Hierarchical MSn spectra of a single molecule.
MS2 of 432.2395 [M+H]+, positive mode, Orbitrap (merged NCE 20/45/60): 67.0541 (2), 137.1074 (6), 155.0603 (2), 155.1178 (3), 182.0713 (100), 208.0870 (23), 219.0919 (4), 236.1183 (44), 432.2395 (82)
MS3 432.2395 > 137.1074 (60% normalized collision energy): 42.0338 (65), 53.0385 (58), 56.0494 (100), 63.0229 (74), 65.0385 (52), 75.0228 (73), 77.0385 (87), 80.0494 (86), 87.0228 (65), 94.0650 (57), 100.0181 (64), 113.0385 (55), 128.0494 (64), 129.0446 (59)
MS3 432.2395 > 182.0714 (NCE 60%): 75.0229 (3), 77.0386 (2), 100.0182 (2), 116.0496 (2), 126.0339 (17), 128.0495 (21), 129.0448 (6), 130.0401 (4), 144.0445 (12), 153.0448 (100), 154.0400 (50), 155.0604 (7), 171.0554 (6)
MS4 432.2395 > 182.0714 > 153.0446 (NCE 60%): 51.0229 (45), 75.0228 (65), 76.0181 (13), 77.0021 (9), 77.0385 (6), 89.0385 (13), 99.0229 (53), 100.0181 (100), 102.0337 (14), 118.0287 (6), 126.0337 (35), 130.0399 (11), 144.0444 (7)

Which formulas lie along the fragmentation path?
C25H30N5O2+ -(C17H17N3O2)-> C8H13N2+
C25H30N5O2+ -(C14H22N2O2)-> C11H8N3+ -(CH3N)-> C10H5N2+
- MolecularFormula: C25H29N5O2
- Propose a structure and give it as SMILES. CC(=O)N1CCN(CC#CCOC2CCN(c3nc4ccccc4cc3C#N)CC2)CC1
- Name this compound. 2-(4-{[4-(4-acetylpiperazin-1-yl)but-2-yn-1-yl]oxy}piperidin-1-yl)quinoline-3-carbonitrile
